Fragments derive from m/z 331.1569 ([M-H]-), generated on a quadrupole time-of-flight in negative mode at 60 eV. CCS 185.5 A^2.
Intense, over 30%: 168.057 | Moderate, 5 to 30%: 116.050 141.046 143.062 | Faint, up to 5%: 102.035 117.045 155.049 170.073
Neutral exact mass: 332.1637
Assigned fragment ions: 168.057 C10H6N3-; 143.062 C9H7N2-; 141.046 C9H5N2-
To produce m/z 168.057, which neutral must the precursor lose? C10H13NO
What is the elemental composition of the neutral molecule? C20H20N4O
Total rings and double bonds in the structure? 13
What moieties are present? amide, benzene ring, pyridine, imidazole
Tentative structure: Cc1cc(C)cc(C(=O)N2CCc3nc[nH]c3C2c2cccnc2)c1
Annotated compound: 3-[5-(3,5-dimethylbenzoyl)-3H,4H,5H,6H,7H-imidazo[4,5-c]pyridin-4-yl]pyridine
